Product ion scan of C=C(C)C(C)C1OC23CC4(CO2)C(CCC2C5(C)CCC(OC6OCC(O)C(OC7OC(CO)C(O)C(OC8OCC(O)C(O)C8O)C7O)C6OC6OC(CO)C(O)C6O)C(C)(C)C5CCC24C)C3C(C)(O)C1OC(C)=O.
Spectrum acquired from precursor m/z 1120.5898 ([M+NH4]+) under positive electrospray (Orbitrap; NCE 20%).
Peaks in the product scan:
strong (>30%): 115.039 [C5H7O3+] 265.092 [C10H17O8+] 295.103 [C11H19O9+] 391.285 485.363 [C31H49O4+] 527.373 [C33H51O5+] 545.384 [C33H53O6+]
medium (5-30%): 97.028 [C5H5O2+] 133.049 [C5H9O4+] 145.050 [C6H9O4+] 211.060 229.071 [C10H13O6+] 247.082 [C10H15O7+] 259.081 [C11H15O7+] 373.275 467.353 [C31H47O3+]
